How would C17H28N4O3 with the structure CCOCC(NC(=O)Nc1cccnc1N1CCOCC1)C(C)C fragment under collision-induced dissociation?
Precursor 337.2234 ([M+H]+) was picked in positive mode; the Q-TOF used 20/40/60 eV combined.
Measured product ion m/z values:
{"peak_mz": [91.029, 93.045, 107.061, 119.024, 119.061, 120.056, 130.087, 132.139, 134.072, 135.054, 136.051, 136.087, 162.067, 180.114, 206.093, 337.225], "h": [3, 8, 2, 3, 3, 23, 5, 19, 13, 2, 6, 16, 37, 47, 100, 26]}
Ion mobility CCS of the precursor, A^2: 181.3
